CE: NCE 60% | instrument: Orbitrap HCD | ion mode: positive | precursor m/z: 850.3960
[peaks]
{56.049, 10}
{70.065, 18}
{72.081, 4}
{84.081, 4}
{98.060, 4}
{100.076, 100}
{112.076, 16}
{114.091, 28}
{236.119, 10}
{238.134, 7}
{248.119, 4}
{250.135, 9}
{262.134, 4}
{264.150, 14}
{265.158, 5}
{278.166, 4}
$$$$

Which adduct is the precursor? [M+H]+. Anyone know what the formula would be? C46H55N7O7S. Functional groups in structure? carboxylic acid; tertiary amine; aniline nitrogen; sulfonamide; benzene ring; indole; piperazine. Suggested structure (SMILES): Cc1nn(C)c(COc2ccc(N3CCN(S(=O)(=O)N(C)C)CC3)cc2)c1-c1cccc2c(CCCOc3cccc4ccccc34)c(C(=O)O)n(CCN3CCOCC3)c12.
